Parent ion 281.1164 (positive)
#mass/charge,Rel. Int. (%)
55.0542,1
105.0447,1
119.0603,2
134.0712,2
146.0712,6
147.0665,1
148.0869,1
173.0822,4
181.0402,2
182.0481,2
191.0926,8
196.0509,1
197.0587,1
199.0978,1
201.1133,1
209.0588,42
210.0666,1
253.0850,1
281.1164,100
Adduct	[M+H]+
Formula	C13H17ClN4O
Fragments	209.0588 C9H10ClN4+, 173.0822 C9H9N4+, 146.0712 C8H8N3+
Smiles	Cc1nn(C)c2nc(N3CCC(O)CC3)cc(Cl)c12
Instrument	Orbitrap ID-X
Collision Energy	merged NCE 20/60
